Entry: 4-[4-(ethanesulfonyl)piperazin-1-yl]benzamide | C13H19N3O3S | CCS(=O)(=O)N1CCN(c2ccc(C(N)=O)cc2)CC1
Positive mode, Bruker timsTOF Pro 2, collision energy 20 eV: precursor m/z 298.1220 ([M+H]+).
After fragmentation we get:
(162.1155) 8 <C10H14N2+>
(163.0873) 36 <C9H11N2O+>
(205.1216) 85
(255.1170) 9 <C12H19N2O2S+>
(281.0951) 20 <C13H17N2O3S+>
(298.1227) 100 <C13H20N3O3S+>
CCS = 169.6
